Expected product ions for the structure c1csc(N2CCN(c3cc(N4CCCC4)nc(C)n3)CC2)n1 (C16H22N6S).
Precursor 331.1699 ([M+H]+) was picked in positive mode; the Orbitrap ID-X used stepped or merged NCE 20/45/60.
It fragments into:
121.076:4
127.032:6 [C5H7N2S+]
135.091:10
153.048:12 [C7H9N2S+]
164.118:3 [C9H14N3+]
205.145:73 [C11H17N4+]
231.161:10 [C13H19N4+]
331.170:100 [C16H23N6S+]
